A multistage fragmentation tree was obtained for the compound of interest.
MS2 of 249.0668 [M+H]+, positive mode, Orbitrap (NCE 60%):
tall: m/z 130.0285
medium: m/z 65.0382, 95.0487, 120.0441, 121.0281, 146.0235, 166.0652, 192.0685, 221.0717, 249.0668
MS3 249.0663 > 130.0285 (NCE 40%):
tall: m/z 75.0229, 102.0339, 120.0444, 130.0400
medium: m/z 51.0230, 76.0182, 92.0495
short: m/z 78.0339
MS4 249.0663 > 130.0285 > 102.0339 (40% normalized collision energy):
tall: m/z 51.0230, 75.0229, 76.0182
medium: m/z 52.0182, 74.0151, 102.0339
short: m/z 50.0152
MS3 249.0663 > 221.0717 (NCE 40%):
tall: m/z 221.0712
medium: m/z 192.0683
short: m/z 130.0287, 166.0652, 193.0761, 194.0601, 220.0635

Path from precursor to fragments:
C15H9N2O2+ -(C7H5NO)-> C8H4NO+ -(CO)-> C7H4N+
C15H9N2O2+ -(CO)-> C14H9N2O+
State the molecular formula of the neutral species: C15H8N2O2. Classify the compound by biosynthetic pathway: Alkaloids / Anthranilic acid alkaloids. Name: Tryptanthrin. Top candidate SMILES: O=C1c2ccccc2-n2c1nc1ccccc1c2=O.
